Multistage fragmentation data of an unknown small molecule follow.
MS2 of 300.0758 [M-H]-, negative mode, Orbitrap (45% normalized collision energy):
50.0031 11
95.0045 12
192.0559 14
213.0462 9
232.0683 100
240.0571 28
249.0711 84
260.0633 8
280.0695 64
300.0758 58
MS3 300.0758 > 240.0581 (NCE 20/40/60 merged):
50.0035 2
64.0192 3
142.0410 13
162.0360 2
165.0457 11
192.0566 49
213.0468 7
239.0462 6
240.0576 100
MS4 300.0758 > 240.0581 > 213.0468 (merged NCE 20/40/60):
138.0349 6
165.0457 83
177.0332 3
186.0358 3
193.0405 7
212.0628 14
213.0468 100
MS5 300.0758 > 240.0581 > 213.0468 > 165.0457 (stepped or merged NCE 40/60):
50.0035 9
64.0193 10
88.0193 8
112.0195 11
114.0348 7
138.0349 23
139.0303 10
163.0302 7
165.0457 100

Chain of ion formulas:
C13H10F4N3O- -(F3H3)-> C13H7FN3O- -(CHN)-> C12H6FN2O- -(CHFO)-> C11H5N2-
Neutral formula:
C13H11F4N3O
Structure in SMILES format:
Cc1nc(Nc2ccc(OC(F)F)cc2)cc(C(F)F)n1
